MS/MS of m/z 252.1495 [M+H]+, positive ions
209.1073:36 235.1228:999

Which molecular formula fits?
C16H17N3
Name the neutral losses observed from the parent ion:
H3N (ammonia) to 235.1228
Groups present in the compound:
primary amine; benzene ring; imidazole
Structure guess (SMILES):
c1cccc(-n2c(C(C)N)nc3cccc(C)c32)c1
Compound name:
(R)-1-(7-METHYL-1-PHENYL-1H-BENZO[D]IMIDAZOL-2-YL)ETHANAMINE
Instrument:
Orbitrap ID-X
Energy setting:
NCE 30%
